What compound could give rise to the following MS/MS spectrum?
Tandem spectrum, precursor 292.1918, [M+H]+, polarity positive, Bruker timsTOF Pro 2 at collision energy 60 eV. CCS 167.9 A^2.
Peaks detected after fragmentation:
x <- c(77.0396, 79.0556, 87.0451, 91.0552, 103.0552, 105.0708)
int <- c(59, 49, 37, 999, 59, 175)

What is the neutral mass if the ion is [M+H]+? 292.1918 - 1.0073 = 291.1845 Da.
Elemental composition C17H25NO3 (+3.7 ppm, RDBE 6), picked from 10 formulas within 10 ppm.
Subformula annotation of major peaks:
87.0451 C4H7O2+, loss of C13H19NO
79.0556 C6H7+, loss of C11H19NO3
77.0396 C6H5+, loss of C11H21NO3; phenyl
Annotated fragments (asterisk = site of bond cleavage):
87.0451 *C1COCCO1
79.0556 *c1ccccc1
77.0396 *c1ccccc1
Everything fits N-(2-ethyl-2-phenylbutyl)-1,4-dioxane-2-carboxamide, C17H25NO3, SMILES CCC(CC)(CNC(=O)C1COCCO1)c1ccccc1.
